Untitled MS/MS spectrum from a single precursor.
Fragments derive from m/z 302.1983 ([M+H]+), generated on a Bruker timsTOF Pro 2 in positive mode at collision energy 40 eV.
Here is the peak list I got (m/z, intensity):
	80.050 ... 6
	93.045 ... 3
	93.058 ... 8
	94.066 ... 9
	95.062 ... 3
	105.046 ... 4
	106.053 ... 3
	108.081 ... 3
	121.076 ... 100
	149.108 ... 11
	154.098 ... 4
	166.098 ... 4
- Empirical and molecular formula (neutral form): C16H23N5O
- Annotated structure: COCc1nc(C)cc(NCc2c(C3CCC3)cnn2C)n1
- Name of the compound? N-[(4-cyclobutyl-1-methyl-1H-pyrazol-5-yl)methyl]-2-(methoxymethyl)-6-methylpyrimidin-4-amine
